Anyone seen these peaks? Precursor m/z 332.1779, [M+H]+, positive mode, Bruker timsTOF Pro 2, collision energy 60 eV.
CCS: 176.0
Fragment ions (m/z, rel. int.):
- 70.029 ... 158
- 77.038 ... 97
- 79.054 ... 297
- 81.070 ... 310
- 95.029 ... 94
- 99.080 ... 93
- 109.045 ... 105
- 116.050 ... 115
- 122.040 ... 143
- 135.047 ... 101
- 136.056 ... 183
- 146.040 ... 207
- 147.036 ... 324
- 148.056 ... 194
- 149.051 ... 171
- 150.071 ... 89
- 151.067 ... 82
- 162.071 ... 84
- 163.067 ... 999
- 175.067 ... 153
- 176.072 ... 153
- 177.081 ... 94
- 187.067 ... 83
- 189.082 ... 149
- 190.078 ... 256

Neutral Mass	331.1696
Precursor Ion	C18H23FN3O2+
Fragments	190.078 C10H9FN3+; 163.067 C9H8FN2+; 147.036 C8H4FN2+; 81.070 C6H9+; 79.054 C6H7+
Formula	C18H22FN3O2
Rdbe	9
Groups	amide; aniline nitrogen; nitrile; benzene ring; piperazine; aryl fluoride
Smiles	CC1OCCCC1C(=O)N1CCN(c2cccc(F)c2C#N)CC1
